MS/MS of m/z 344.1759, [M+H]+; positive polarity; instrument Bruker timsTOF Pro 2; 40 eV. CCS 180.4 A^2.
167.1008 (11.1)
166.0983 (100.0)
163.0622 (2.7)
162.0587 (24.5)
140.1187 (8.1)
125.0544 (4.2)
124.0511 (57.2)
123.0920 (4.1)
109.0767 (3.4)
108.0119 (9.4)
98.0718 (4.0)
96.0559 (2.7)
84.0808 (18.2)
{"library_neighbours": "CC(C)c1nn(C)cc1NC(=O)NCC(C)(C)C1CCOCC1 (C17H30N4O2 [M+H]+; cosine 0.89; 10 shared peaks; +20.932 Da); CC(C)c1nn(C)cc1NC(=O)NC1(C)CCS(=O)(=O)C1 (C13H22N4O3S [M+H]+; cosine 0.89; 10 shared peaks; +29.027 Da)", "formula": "C14H25N5O3S", "fragments": "166.0983 C8H12N3O+; 162.0587 C6H12NO2S+; 124.0511 C5H6N3O+; 108.0119 C2H6NO2S+; 84.0808 C5H10N+", "diagnostic_ions": "84.0808 = tetrahydropyridinium (piperidine type)", "smiles": "CC(C)c1nn(C)cc1NC(=O)NC1CCN(S(C)(=O)=O)CC1"}
